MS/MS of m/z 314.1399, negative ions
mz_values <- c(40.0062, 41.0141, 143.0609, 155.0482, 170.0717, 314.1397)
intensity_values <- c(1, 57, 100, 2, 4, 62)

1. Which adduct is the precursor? [M-H]-
2. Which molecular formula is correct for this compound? C19H17N5
3. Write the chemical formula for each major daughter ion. 170.0717 C10H8N3-, 143.0609 C9H7N2-, 41.0141 CHN2-
4. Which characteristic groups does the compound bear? aniline nitrogen, nitrile, guanidine, benzene ring, pyridine
5. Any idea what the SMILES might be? CC(N=C(NC#N)Nc1cccc2ncccc12)c1ccccc1
6. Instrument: Orbitrap ID-X
7. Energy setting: NCE 20/30/60 merged
